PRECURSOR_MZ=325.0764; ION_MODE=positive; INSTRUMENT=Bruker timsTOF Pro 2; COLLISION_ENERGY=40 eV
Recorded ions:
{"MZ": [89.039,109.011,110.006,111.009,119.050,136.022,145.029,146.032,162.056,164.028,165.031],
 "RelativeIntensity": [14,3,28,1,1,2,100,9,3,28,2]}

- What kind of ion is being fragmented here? [M+H]+
- Give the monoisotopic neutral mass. 324.0681
- Write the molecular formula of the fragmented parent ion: C16H13N4O2S+
- What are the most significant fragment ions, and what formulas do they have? 164.028 C7H6N3S+; 145.029 C9H5O2+; 89.039 C7H5+
- The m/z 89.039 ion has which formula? C7H5+
- Which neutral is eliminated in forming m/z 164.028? C9H7NO2
- Which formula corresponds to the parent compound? C16H12N4O2S
- How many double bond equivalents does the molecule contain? 13
- Which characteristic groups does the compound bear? amide, benzene ring, furan, thiophene
- Structure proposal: c1(C(=O)NCc2nc(-c3cccs3)n[nH]2)cc2ccccc2o1
